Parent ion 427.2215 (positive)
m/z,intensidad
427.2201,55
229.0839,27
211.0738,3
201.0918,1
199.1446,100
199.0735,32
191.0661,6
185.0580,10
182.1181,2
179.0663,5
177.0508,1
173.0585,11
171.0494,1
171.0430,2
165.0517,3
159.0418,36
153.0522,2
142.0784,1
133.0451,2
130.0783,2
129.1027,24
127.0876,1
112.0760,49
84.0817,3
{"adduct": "[M+H]+", "neutral_mass": "426.2130", "candidate_formulas": "C15H29F3N8OS (+1.2 ppm), C22H29F3N2O3 (+2.8 ppm), C19H30N4O7 (+6.5 ppm); 109 CHNOPSFCl formulas within 10 ppm", "formula": "C22H29F3N2O3", "fragments": "229.0839 C12H12F3O+; 199.1446 C10H19N2O2+; 199.0735 C11H10F3+; 191.0661 C12H9F2+; 185.0580 C10H8F3+; 159.0418 C8H6F3+; 129.1027 C6H13N2O+; 112.0760 C6H10NO+", "smiles": "CC(C)C(=O)N1CCC(C(=O)NC2(c3cccc(C(F)(F)F)c3)CCOCC2)CC1", "instrument": "Bruker timsTOF Pro 2", "collision_energy": "stepped 20/40/60 eV", "ccs": "193.2"}
